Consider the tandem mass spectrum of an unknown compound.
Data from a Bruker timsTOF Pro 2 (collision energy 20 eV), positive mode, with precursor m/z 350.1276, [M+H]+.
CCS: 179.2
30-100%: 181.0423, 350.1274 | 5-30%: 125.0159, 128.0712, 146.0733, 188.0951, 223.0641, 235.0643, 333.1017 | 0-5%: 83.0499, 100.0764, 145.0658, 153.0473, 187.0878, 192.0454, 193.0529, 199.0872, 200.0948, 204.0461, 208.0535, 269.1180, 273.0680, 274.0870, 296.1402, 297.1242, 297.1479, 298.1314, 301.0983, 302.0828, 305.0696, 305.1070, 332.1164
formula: C17H20ClN3O3
smiles: c1(C2(c3cc(Cl)ccc3OC)CC2)noc(C2OCCC2CN)n1
